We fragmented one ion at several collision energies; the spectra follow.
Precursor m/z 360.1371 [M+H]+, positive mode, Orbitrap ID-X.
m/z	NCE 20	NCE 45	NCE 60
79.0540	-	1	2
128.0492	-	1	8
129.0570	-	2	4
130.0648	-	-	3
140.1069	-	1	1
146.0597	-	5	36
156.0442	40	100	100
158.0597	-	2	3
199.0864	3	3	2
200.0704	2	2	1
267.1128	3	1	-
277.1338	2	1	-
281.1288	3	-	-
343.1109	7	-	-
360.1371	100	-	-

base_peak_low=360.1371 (C18H22N3O3S+); base_peak_high=156.0442 (C10H6NO+)
Fragments	156.0442 C10H6NO+
Formula	C18H21N3O3S
Smiles	N=S1(=O)CCC2(CC1)CN(C(=O)c1ccc3ccncc3c1)CCO2
